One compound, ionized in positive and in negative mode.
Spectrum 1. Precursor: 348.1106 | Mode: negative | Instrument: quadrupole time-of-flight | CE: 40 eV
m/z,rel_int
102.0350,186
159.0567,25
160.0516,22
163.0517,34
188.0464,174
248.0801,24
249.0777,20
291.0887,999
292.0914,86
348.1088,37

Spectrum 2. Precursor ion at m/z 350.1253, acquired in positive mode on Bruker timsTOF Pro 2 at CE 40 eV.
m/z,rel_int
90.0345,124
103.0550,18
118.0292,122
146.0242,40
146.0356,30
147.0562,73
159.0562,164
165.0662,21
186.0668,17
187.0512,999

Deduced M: 349.1179 from 348.1106 as [M-H]-, 349.1180 from 350.1253 as [M+H]+.
- What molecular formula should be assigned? C18H15N5O3
- Assigned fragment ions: from the [M-H]- precursor, 188.0464 C9H6N3O2-; 102.0350 C7H4N-
- Which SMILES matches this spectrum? Cc1nnc(-c2ccc(C(=O)Nc3ncnc4oc(C)c(C)c34)cc2)o1
